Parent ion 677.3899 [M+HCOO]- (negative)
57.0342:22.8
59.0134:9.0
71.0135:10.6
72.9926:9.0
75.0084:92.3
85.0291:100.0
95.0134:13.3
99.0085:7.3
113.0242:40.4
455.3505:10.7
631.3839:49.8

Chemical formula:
C36H56O9
Which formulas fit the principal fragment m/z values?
631.3839 C36H55O9-, 455.3505 C30H47O3-, 113.0242 C5H5O3-, 95.0134 C5H3O2-, 85.0291 C4H5O2-, 75.0084 C2H3O3-, 71.0135 C3H3O2-, 57.0342 C3H5O-
Chemotaxonomic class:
Lipids and lipid-like molecules > Prenol lipids > Terpene glycosides
Biosynthetic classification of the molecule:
Terpenoids > Triterpenoids
Identify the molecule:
Calenduloside E
Write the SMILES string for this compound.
CC1(C)CCC2(C(=O)O)CCC3(C)C(=CCC4C5(C)CCC(OC6OC(C(=O)O)C(O)C(O)C6O)C(C)(C)C5CCC43C)C2C1
Taxonomic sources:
Hedera taurica, Aralia elata and 12 more
Instrument:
Orbitrap ID-X
Energy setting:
merged NCE 15/20/60
